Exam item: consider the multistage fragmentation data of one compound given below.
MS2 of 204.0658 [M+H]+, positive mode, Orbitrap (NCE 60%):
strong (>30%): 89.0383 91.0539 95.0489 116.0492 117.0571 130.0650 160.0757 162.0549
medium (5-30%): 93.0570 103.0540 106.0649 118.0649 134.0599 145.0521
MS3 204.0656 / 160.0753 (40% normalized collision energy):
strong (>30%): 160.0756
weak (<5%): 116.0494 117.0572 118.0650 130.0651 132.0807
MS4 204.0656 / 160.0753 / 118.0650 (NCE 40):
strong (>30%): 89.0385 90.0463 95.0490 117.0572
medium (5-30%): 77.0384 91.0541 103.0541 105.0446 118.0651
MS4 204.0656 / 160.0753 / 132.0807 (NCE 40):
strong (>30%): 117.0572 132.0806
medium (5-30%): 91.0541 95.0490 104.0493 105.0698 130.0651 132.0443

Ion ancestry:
C11H10NO3+, minus CO2 gives C10H10NO+, minus C2H2O gives C8H8N+
C11H10NO3+, minus CO2 gives C10H10NO+, minus CO gives C9H10N+
Formula: C11H9NO3
Name: 1-Methyl-4-oxo-1,4-dihydroquinoline-2-carboxylic acid
Smiles: OC(=O)c1cc(=O)c2ccccc2n1C
